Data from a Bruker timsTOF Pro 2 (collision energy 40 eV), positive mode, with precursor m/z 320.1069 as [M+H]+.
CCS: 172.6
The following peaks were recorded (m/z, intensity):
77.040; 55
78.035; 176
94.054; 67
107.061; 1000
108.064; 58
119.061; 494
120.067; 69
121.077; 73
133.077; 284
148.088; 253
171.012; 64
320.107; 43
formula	C15H17N3O3S
smiles	COc1ccccc1S(=O)(=O)NC1CN(c2ccccn2)C1
